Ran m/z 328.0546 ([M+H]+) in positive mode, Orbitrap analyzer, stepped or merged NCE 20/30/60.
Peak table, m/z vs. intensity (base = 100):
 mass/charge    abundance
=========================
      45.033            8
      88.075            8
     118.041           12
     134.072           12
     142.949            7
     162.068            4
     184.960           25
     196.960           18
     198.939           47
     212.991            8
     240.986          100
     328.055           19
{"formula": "C14H18BrNO3", "groups": "amide, benzene ring, morpholine, aryl bromide", "smiles": "CCCOc1ccc(Br)cc1C(=O)N1CCOCC1"}
